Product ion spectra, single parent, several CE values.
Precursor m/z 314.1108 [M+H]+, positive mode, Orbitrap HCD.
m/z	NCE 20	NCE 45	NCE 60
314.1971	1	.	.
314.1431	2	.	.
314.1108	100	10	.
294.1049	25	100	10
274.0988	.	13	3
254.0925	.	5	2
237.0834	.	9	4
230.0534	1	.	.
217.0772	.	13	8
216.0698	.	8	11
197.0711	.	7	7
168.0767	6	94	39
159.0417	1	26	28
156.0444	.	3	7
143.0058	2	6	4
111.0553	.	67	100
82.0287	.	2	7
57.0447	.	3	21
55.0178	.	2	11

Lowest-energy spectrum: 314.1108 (C14H15F3N3O2+) on top. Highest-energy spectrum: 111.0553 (C5H7N2O+) on top.
Best-fit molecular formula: C14H14F3N3O2. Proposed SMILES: c1(CNc2cc(=O)n(C)c(=O)n2C)cccc(C(F)(F)F)c1.
